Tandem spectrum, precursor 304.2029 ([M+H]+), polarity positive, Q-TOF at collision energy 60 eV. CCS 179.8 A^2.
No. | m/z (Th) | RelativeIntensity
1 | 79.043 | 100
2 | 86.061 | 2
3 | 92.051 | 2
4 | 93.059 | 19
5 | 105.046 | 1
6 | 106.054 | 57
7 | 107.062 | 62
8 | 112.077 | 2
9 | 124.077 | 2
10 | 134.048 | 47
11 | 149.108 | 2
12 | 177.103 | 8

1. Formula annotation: C17H25N3O2
2. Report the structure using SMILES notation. CC(C)C(NC(=O)N1CCOCC1C1CC1)c1ccncc1
3. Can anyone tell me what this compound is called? 3-cyclopropyl-N-[2-methyl-1-(pyridin-4-yl)propyl]morpholine-4-carboxamide
